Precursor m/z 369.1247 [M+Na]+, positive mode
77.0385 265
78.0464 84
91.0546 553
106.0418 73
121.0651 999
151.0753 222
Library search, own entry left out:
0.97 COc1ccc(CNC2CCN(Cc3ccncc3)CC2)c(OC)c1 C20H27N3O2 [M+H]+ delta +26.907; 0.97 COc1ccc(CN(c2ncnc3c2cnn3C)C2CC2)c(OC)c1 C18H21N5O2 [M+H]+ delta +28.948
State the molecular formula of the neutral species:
C18H22N2O3S
What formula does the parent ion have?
C18H22N2NaO3S+
Major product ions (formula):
151.0753 C9H11O2+, 121.0651 C8H9O+, 91.0546 C7H7+, 78.0464 C6H6+, 77.0385 C6H5+
Telltale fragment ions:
121.0651 = methoxybenzyl, 91.0546 = benzyl/tropylium, 77.0385 = phenyl
Structure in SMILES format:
COc1ccc(CN(C(=O)CC2CCC2)c2nccs2)c(OC)c1
What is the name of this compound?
2-cyclobutyl-N-[(2,4-dimethoxyphenyl)methyl]-N-(1,3-thiazol-2-yl)acetamide
Instrument:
Bruker timsTOF Pro 2
Collision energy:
60 eV
Collision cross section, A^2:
191.3
